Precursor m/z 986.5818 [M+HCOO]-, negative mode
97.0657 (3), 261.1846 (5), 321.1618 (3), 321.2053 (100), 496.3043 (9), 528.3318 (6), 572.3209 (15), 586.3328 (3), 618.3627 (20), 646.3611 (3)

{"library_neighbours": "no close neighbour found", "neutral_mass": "941.5864", "formula": "C53H83NO13", "precursor_ion": "C54H84NO15-", "fragments": "618.3627 C34H52NO9-, 572.3209 C32H46NO8-, 528.3318 C31H46NO6-, 321.2053 C19H29O4-", "smiles": "CCOC(=O)C1CCCCN1C(=O)C(=O)C1(O)OC(CC(OC)C(C)=CC=CC=CC(C)CC(C)C(=O)C(OC)C(O)C(C)=CC(C)C(=O)C=CC(C)CC2CCC(O)C(OC)C2)CCC1C", "name": "Seco Rapamycin ethyl ester", "instrument": "Orbitrap ID-X", "collision_energy": "NCE 15"}
